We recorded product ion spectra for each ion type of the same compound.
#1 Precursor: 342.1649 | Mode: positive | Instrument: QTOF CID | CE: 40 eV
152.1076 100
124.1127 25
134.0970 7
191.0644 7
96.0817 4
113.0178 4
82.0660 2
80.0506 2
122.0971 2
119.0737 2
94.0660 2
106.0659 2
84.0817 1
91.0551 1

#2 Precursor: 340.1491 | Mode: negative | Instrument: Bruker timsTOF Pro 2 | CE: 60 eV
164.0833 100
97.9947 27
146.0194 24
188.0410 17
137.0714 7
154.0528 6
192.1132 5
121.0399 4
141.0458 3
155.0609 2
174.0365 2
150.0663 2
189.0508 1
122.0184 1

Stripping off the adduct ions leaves 341.1576 from 342.1649 as [M+H]+, 341.1564 from 340.1491 as [M-H]-.
Give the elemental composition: C19H23N3OS. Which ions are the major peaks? from the [M-H]- precursor, 188.0410 C10H8N2S-, 137.0714 C7H9N2O-, 97.9947 C3H2N2S-. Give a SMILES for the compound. O=C(Nc1nc(Cc2ccccc2)cs1)C1CCN(C2CC2)CC1.
